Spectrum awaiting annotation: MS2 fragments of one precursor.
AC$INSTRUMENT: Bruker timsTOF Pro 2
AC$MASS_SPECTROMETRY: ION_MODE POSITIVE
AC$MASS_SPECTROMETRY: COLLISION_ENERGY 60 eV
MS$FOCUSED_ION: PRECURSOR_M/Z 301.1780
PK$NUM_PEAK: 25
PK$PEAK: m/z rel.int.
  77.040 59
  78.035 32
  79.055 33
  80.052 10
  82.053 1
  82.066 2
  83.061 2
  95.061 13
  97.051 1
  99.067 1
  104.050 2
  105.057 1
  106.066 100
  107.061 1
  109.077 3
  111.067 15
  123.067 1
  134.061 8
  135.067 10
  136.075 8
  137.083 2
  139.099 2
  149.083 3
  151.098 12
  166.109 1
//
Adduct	[M+H]+
Formula	C15H20N6O
Smiles	CCc1cncc(C(=O)N2CCCC2c2nc(N)n(C)n2)c1
Name	3-[1-(5-ethylpyridine-3-carbonyl)pyrrolidin-2-yl]-1-methyl-1H-1,2,4-triazol-5-amine
